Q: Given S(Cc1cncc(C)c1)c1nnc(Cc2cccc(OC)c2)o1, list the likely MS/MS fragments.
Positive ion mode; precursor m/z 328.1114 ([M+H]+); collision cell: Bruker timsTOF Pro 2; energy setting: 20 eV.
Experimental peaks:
high (above 30% of base peak):
138.0376 [C7H8NS+]	181.0434 [C8H9N2OS+]	328.1119 [C17H18N3O2S+]
mid (5-30%):
106.0656 [C7H8N+]	107.0733 [C7H9N+]	191.0821 [C10H11N2O2+]
Ion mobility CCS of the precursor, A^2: 169.7
